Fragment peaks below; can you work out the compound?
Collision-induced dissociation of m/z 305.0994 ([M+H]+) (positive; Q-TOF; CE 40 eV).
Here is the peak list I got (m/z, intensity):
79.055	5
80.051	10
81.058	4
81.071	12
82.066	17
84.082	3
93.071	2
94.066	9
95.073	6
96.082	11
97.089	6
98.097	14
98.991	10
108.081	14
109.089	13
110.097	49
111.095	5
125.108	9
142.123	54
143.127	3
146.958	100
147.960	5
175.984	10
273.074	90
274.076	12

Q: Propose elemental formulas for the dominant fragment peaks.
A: 273.074 C11H17N2O2S2+, 146.958 C4H3O2S2+, 142.123 C8H16NO+, 110.097 C7H12N+, 109.089 C7H11N+, 108.081 C7H10N+, 98.097 C6H12N+, 82.066 C5H8N+
Q: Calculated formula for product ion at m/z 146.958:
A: C4H3O2S2+
Q: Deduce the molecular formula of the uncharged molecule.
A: C12H20N2O3S2
Q: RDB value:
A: 4
Q: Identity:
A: N-{[4-(methoxymethyl)piperidin-4-yl]methyl}thiophene-2-sulfonamide
Q: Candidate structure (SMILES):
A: COCC1(CNS(=O)(=O)c2cccs2)CCNCC1
